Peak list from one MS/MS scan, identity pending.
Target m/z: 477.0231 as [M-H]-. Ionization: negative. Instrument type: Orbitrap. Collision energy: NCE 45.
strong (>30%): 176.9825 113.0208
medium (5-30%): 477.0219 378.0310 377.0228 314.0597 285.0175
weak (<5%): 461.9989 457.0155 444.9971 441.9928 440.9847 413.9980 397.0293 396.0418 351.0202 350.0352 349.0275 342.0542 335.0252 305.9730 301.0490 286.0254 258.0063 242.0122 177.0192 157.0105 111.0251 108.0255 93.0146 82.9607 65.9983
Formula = C20H13ClF2N4O4S
Smiles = COc1ncc(-c2ccc3ncc(Cl)c(=O)n3c2)cc1NS(=O)(=O)c1ccc(F)cc1F
Name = PI3K/mTOR Inhibitor-2
